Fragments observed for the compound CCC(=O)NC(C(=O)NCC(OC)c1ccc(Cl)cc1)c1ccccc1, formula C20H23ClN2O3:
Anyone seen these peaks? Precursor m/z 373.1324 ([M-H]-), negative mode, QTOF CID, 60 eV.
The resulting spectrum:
strong (>30%): 162.092 [C10H12NO-] 133.065 [C9H9O-] 132.046 [C8H6NO-] 77.039 [C6H5-]
medium (5-30%): 237.077 [C12H14ClN2O-] 153.011 [C8H6ClO-] 152.028 [C8H7ClN-] 142.066 [C10H8N-] 133.055 116.049 [C8H6N-] 104.051 [C7H6N-]
weak (<5%): 163.092 160.074 144.081 [C10H10N-] 106.066 [C7H8N-] 105.033 [C7H5O-] 104.047 102.035 [C7H4N-]
Collision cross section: 195.1
